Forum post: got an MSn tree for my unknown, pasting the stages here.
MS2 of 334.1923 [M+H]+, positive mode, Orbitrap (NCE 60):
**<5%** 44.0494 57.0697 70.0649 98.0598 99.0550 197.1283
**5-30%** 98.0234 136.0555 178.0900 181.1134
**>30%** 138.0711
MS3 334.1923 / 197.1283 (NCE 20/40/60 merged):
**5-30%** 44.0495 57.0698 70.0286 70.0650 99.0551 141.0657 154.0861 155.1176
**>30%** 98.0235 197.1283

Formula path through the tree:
C18H25FN3O2+, minus C8H8FN gives C10H17N2O2+
Composition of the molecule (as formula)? C18H24FN3O2. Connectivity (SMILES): CC(C)CN1C(=O)CC(N2CCN(c3ccc(F)cc3)CC2)C1=O.
